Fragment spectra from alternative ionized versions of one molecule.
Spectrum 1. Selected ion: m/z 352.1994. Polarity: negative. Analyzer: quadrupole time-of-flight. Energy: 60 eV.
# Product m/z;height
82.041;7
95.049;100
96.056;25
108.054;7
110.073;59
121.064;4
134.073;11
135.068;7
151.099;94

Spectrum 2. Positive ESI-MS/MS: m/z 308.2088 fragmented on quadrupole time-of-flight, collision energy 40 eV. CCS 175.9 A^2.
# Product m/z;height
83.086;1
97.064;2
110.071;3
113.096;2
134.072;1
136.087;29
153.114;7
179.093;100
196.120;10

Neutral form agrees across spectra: 307.2012 from 352.1994 as [M+HCOO]-, 307.2015 from 308.2088 as [M+H]+.
{"formula": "C15H25N5O2", "fragments": "from the [M+HCOO]- precursor, 151.099 C7H11N4-; 134.073 C7H8N3-; 110.073 C5H8N3-; 96.056 C4H6N3-; 95.049 C6H7O-", "smiles": "C1Cc2nc(C)nn2CC1NC(=O)NC1(CCC)CCOC1"}
